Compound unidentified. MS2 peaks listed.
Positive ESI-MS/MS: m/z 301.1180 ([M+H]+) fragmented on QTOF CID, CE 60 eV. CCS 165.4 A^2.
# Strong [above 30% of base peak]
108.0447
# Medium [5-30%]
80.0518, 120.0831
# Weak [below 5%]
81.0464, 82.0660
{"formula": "C16H16N2O4", "name": "4-(1-methyl-1H-pyrrole-3-carbonyl)-2,3,4,5-tetrahydro-1,4-benzoxazepine-5-carboxylic acid", "smiles": "O=C(c1ccn(C)c1)N1CCOc2ccccc2C1C(=O)O"}
